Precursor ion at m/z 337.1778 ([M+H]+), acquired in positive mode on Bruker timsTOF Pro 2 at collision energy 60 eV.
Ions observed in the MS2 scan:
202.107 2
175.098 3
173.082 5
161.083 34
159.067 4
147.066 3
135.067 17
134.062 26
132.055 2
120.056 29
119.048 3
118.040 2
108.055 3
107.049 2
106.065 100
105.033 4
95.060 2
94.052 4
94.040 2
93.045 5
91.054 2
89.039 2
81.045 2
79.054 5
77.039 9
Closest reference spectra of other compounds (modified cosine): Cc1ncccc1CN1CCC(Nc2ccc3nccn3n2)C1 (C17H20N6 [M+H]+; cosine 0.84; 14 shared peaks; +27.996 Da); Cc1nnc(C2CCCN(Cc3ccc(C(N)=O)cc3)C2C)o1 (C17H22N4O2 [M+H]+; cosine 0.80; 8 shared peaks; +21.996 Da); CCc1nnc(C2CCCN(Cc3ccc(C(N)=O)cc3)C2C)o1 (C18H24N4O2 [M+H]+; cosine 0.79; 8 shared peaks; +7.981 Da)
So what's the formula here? C18H20N6O
Fragment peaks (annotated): 173.082 C9H9N4+, 161.083 C8H9N4+, 135.067 C6H7N4+, 134.062 C8H8NO+, 120.056 C6H6N3+, 106.065 C7H8N+, 79.054 C6H7+, 77.039 C6H5+
Please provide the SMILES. NC(=O)c1ccc(CN2CCC(Nc3ccc4nccn4n3)C2)cc1
